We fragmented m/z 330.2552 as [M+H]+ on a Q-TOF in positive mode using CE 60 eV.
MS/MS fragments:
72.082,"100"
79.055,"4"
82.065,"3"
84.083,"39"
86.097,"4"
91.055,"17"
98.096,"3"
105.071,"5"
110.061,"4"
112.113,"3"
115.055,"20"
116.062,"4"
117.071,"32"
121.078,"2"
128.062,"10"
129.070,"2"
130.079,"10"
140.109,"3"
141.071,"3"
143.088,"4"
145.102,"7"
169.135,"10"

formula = C20H31N3O
precursor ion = C20H32N3O+
fragments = 169.135 C9H17N2O+, 130.079 C10H10+, 128.062 C10H8+, 117.071 C9H9+, 115.055 C9H7+, 91.055 C7H7+, 84.083 C5H10N+, 72.082 C4H10N+
diagnostic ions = 91.055 = benzyl/tropylium
rdbe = 7
groups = tertiary amine, urea, benzene ring, pyrrolidine
smiles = CCN(C)CC1CCN(C(=O)NCCC2Cc3ccccc3C2)C1
